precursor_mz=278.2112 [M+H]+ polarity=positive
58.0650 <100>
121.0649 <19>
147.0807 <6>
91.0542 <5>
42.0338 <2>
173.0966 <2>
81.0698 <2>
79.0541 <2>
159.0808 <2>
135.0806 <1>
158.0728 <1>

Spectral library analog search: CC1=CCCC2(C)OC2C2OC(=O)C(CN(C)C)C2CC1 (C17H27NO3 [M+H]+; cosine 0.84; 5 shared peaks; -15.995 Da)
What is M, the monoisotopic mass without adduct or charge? 277.2042
MolecularFormula: C17H27NO2
Interpreted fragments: 147.0807 C10H11O+; 121.0649 C8H9O+; 91.0542 C7H7+; 58.0650 C3H8N+
Are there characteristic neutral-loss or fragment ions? 91.0542 = benzyl/tropylium; 58.0650 = dimethyliminium
Proposed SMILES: c1(OC)ccc(C(CN(C)C)C2(O)CCCCC2)cc1
Identified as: venlafaxine
Instrument: Orbitrap ID-X
Energy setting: 60% (normalized)
